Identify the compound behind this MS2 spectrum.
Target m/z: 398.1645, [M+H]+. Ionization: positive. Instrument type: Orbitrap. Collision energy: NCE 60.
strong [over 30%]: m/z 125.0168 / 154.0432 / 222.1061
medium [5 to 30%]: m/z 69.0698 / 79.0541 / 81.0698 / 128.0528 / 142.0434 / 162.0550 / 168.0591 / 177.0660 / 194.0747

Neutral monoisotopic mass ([M+H]+): 398.1645 - 1.0073 = 397.1572 Da
Neutral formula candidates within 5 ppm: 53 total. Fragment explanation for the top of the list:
C20H23N5O2S -0.1 ppm, 100%
C11H25FN9O2PS -0.3 ppm, 100%
C12H25ClFN9OS -0.8 ppm, 97%
C15H24ClN9S +2.1 ppm, 93%
C17H24FN5O3S -2.9 ppm, 100%
Parsimony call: C20H23N5O2S (-0.1 ppm, RDBE 12) beats C17H24FN5O3S, which covers the fragments equally but needs more heteroatom kinds.
So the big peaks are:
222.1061 C11H16N3S+, loss of C9H8N2O2
177.0660 C9H9N2O2+, loss of C11H15N3S
154.0432 C6H8N3S+, loss of C14H16N2O2
125.0168 C5H5N2S+, loss of C15H19N3O2
69.0698 C5H9+, loss of C15H15N5O2S
Identity: 3-{[1-(5-cyclopropyl-1,3,4-thiadiazol-2-yl)piperidin-4-yl]methyl}-7-methoxy-3,4-dihydroquinazolin-4-one, C20H23N5O2S, structure COc1ccc2c(=O)n(CC3CCN(c4nnc(C5CC5)s4)CC3)cnc2c1.
